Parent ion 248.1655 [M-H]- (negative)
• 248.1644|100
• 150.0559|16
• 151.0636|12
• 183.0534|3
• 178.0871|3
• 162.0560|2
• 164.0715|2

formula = C15H23NO2
smiles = CCCCc1c(CC=C(C)C)[nH]c(O)c(C)c1=O
instrument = Orbitrap ID-X
collision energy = NCE 20/45/60 merged
